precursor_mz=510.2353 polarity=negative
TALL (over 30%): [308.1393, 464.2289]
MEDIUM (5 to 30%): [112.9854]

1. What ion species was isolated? [M+HCOO]-
2. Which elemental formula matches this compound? C25H31N5O4
3. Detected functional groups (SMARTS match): ketone, tertiary amine, urea, benzene ring, pyridine, morpholine
4. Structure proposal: O=C(NCCN1CCOCC1)Nc1ccc(C(=O)C=Cc2cccc(N3CCOCC3)n2)cc1
5. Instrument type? Orbitrap ID-X
6. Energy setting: NCE 20
